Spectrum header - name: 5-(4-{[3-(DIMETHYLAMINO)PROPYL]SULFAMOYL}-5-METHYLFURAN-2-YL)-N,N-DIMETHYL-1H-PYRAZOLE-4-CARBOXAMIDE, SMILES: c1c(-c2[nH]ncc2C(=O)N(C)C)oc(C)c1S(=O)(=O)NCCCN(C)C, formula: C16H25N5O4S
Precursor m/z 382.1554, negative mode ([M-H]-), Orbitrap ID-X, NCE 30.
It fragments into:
63.9619=3 "O2S-"
64.9695=20 "HO2S-"
108.0116=2 "C2H6NO2S-"
138.0662=3 "C6H8N3O-"
165.0690=55
172.0266=9
216.0763=100
218.0919=23
231.1235=2
276.1811=11
318.1916=7
382.1531=28 "C16H24N5O4S-"
